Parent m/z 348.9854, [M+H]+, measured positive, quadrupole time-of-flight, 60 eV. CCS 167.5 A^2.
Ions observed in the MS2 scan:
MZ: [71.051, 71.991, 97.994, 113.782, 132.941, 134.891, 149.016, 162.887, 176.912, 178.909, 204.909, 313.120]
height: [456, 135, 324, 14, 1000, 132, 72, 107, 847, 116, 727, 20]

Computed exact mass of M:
347.9779
Going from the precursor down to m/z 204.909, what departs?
C7H12O3
Deduce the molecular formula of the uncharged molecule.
C11H13BrN2O4S
Q: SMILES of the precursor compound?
CCOC(=O)c1nc(NC(=O)C2CCCO2)sc1Br
